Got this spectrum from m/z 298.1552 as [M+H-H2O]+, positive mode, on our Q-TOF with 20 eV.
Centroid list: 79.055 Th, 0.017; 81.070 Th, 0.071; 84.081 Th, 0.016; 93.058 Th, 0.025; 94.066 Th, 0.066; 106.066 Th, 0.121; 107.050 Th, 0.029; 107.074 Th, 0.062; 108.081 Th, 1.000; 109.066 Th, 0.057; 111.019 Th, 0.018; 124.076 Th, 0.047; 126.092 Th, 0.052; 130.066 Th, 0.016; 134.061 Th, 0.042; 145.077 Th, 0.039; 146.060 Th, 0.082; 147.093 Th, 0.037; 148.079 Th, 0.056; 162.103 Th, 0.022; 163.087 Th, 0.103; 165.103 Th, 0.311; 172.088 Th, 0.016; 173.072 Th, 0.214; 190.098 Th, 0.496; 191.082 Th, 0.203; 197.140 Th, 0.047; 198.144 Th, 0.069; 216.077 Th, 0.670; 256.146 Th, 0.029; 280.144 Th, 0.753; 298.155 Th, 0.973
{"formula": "C17H21N3O3", "smiles": "Cc1ccc(NC(=O)Cc2noc(CC3(O)CCCC3)n2)cc1", "name": "2-{5-[(1-hydroxycyclopentyl)methyl]-1,2,4-oxadiazol-3-yl}-N-(4-methylphenyl)acetamide"}
